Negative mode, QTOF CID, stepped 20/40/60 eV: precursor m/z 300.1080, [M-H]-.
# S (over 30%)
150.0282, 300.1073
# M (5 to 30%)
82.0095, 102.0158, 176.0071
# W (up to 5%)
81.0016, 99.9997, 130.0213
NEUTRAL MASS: 301.1150
FORMULA: C12H14F3N5O
FRAGMENTS: 176.0071 C5HF3N3O-; 150.0282 C4H3F3N3-; 130.0213 C4H2F2N3-; 102.0158 C4H2F2N-
SMILES: Cc1nn(C)c(C)c1CC(=O)Nc1cc(C(F)(F)F)n[nH]1
